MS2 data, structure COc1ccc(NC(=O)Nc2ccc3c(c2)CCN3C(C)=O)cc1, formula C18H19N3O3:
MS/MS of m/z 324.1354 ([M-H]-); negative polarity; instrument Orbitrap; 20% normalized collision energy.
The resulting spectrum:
# dominant [>30%]
175.087
# intermediate [5-30%]
122.060 159.055
# minor [<5%]
107.037 201.066
